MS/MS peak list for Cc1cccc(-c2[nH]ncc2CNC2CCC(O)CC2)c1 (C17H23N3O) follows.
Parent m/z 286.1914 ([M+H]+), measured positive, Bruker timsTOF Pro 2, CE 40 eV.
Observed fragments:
81.0708 / 28 "C6H9+"
91.0548 / 56 "C7H7+"
117.0705 / 101
127.0550 / 96
130.0660 / 160
143.0747 / 29
144.0815 / 505
154.0656 / 254 "C11H8N+"
156.0686 / 154 "C10H8N2+"
170.0825 / 39
171.0924 / 999 "C11H11N2+"
Ion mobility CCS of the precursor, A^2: 169.7
